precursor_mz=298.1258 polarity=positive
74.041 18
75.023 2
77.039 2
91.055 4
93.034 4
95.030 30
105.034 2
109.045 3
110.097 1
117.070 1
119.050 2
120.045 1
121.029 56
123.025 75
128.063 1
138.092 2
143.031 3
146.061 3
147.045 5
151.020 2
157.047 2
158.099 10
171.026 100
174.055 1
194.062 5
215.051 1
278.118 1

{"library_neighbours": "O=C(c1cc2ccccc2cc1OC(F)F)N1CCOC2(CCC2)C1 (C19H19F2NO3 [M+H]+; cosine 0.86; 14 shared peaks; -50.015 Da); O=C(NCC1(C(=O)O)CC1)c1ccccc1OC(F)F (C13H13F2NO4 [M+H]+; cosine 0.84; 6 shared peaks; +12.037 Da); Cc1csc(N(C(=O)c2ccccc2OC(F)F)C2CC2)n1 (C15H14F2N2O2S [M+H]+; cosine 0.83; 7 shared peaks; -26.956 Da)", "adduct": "[M+H]+", "formula": "C15H17F2NO3", "fragments": "171.026 C8H5F2O2+, 95.030 C6H4F+, 93.034 C6H5O+", "smiles": "O=C(c1ccccc1OC(F)F)N1CCOC2(CCC2)C1", "instrument": "Bruker timsTOF Pro 2", "collision_energy": "40 eV", "ccs": "159.9"}
